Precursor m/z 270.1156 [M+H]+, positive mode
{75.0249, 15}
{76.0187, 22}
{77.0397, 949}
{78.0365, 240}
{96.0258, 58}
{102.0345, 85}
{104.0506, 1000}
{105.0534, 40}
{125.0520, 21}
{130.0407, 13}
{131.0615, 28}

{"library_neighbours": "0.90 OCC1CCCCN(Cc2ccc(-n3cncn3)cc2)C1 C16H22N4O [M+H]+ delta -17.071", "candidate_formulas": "C11H13F2N5O (-1.8 ppm), C14H12FN5 (+2.4 ppm), C10H17F2NO5 (+3.1 ppm), C10H21Cl2N3O (+8.0 ppm), C11H18F3NOS (+8.2 ppm); 17 CHNOPSFCl formulas within 10 ppm", "formula": "C14H12FN5", "smiles": "Fc1cccnc1NCc1ccc(-n2cncn2)cc1", "instrument": "Bruker timsTOF Pro 2", "collision_energy": "60 eV", "ccs": "163.2"}
